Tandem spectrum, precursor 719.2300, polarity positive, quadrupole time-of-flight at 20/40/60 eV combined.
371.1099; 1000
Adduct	[2M+Na]+
Formula	C17H15F3N4O
Precursor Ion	C34H30F6N8NaO2+
